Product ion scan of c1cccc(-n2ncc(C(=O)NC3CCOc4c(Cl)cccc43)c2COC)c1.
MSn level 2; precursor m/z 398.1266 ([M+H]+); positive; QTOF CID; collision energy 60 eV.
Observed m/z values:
77.0394 14
102.0470 2
103.0550 79
117.0581 9
128.0504 29
130.0661 33
131.0500 16
132.0577 32
139.0317 67
155.0612 27
156.0453 4
157.0770 27
167.0267 29
171.0552 2
183.0561 100
Collision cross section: 200.4
